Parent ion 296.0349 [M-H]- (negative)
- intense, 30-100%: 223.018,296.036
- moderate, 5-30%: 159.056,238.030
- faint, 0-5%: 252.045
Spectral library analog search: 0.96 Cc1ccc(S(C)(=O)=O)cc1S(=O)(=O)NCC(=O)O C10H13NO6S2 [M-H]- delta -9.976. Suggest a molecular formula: C11H11N3O5S. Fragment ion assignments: 238.030 C9H8N3O3S-; 223.018 C9H7N2O3S-; 159.056 C9H7N2O-. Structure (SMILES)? O=C(O)CNS(=O)(=O)c1cnc2onc(C3CC3)c2c1. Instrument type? Bruker timsTOF Pro 2. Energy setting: 20 eV. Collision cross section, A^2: 159.3.
